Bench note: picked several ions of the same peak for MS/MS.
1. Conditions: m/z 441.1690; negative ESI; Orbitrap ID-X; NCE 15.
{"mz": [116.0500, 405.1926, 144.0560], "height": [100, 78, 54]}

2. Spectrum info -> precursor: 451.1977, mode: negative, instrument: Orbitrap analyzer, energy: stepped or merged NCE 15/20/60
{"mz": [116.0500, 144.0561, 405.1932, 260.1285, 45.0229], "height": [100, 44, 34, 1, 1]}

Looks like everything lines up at 406.1996 from 441.1690 as [M+Cl]-, 406.1995 from 451.1977 as [M+HCOO]- neutral.
Question: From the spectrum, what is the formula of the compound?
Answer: C23H26N4O3
Question: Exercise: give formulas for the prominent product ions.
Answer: from the [M+HCOO]- precursor, 405.1932 C23H25N4O3-, 144.0561 C8H6N3-, 116.0500 C8H6N-
Question: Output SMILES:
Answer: C12=C(CC(C)(C)CC1=O)NC(C)=C(C(=O)OCC)C2c1cn(-c2ccccc2)nn1
